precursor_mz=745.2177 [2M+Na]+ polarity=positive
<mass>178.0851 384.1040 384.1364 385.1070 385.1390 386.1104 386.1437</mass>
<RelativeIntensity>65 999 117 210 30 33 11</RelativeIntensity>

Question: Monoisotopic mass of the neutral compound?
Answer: 361.1137
Question: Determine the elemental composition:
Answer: C16H18F3NO5
Question: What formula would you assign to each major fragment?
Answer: 178.0851 C10H12NO2+
Question: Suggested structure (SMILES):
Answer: O=C(O)CCN(C(=O)c1ccc(OC(F)(F)F)cc1)C1CCOCC1
Question: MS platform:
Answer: Bruker timsTOF Pro 2
Question: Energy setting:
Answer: 20/40/60 eV combined
Question: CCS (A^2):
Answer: 260.5
